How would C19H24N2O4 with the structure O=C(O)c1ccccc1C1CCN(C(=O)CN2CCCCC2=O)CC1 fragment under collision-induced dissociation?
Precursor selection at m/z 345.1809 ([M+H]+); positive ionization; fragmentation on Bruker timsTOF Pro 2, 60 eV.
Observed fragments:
major (above 30% of base peak):
84.0816 112.0765
moderate (5-30%):
143.0855
minor (below 5%):
140.0712 128.0633 170.0967
Ion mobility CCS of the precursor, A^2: 183.7
